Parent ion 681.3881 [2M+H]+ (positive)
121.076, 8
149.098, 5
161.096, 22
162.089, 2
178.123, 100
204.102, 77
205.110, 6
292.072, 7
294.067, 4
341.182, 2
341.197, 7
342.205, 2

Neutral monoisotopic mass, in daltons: 340.1899. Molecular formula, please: C19H24N4O2. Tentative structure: c1ccc(OC)c2c1CCN(C(=O)NC1CCc3[nH]ncc3C1)CC2. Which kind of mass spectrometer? Bruker timsTOF Pro 2. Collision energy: 60 eV. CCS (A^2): 258.8.
